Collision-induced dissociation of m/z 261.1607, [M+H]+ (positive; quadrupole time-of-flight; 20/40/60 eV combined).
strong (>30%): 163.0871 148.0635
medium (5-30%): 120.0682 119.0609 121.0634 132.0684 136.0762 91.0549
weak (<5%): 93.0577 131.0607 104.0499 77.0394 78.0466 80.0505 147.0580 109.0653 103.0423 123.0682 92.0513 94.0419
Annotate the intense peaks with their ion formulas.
163.0871 C9H11N2O+; 148.0635 C8H8N2O+; 121.0634 C8H9O+; 120.0682 C7H8N2+; 119.0609 C7H7N2+
Which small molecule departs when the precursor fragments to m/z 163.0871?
C6H10O
Motif-indicating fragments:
91.0549 = benzyl/tropylium; 77.0394 = phenyl
Which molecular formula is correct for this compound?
C15H20N2O2
Ring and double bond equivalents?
7
Best-matching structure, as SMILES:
CCC(C)Cc1nc(Cc2cccc(OC)c2)no1
